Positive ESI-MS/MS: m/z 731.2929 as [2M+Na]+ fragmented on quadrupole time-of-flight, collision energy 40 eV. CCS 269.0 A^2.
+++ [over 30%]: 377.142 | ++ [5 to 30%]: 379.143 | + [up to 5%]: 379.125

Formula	C19H22N4OS
